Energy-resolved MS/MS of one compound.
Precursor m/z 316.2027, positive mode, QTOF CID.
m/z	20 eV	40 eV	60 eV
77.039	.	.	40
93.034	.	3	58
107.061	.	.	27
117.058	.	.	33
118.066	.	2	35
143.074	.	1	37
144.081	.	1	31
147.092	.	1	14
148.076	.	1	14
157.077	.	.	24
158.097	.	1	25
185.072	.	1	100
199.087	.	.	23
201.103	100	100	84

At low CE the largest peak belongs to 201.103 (C12H13N2O+); by high CE, 185.072 (C11H9N2O+) is largest.
adduct	[M+H]+
fragments	201.103 C12H13N2O+, 199.087 C12H11N2O+, 185.072 C11H9N2O+, 157.077 C10H9N2+, 147.092 C9H11N2+, 107.061 C6H7N2+, 77.039 C6H5+
formula	C18H25N3O2
smiles	Cc1c(CNCCC2CCCO2)c(=O)n(-c2ccccc2)n1C
name	1,5-dimethyl-4-({[2-(oxolan-2-yl)ethyl]amino}methyl)-2-phenyl-2,3-dihydro-1H-pyrazol-3-one
